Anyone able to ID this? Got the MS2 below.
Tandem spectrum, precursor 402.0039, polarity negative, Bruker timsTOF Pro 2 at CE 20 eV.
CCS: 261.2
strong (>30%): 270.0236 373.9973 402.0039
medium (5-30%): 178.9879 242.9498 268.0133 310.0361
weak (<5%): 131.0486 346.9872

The [M-H]- assignment implies a neutral mass of 402.0039 + 1.0073 = 403.0112 Da.
Accurate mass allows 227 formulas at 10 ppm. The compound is C14H9ClF3N5O2S (-1.4 ppm, 11 rings plus double bonds).
Product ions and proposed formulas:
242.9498 C7H3ClF3O2S-, loss of C7H5N5
178.9879 C7H3ClF3-, loss of C7H5N5O2S
Substructures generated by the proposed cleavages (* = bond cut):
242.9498 *S(=O)(=O)c1ccc(Cl)cc1C(F)(F)F
178.9879 *c1ccc(Cl)cc1C(F)(F)F
Note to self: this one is C(F)(F)(F)c1cc(Cl)ccc1S(=O)(=O)Nc1cccc(-n2cnnn2)c1, C14H9ClF3N5O2S.
